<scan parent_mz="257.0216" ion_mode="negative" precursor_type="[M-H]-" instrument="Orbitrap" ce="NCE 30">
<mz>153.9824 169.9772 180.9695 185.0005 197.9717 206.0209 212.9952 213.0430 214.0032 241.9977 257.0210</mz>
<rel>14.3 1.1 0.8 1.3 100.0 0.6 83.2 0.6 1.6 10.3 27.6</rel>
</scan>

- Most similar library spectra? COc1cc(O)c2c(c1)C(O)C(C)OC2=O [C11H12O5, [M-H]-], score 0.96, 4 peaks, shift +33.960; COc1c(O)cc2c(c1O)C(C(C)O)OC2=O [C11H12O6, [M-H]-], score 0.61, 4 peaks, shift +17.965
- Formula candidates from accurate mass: C6H12Cl2N4O3 (+0.9 ppm), C11H11ClO5 (-2.4 ppm), C6H8F2N2O7 (-4.2 ppm); 18 CHNOPSFCl formulas within 5 ppm
- Formula: C11H11ClO5
- What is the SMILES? COc1cc2c(c(O)c1Cl)C(=O)OC(C)C2O
- Record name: 4-hydroxy-6-methoxy-7-chloromellein
